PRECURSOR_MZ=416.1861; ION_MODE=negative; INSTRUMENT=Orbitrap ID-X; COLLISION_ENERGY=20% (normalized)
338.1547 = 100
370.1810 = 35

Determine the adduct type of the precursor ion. [M+HCOO]-. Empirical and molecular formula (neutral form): C17H29N3O4S. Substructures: alcohol, methoxy, sulfonamide, pyrazole. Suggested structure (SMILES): COC1(CS(=O)(=O)NC2CC(Cn3cccn3)CC2O)CCCCC1.
